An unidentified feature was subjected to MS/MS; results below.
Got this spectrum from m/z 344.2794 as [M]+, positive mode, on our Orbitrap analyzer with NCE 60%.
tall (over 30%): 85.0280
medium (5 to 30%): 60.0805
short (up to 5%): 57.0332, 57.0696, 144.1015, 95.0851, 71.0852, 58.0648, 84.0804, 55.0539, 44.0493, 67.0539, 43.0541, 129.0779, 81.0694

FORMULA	C19H38NO4+
NP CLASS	Fatty acids; Fatty esters
NAME	Lauroylcarnitine
SMILES	CCCCCCCCCCCC(=O)OC(CC(=O)O)C[N+](C)(C)C
MAIN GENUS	Homo
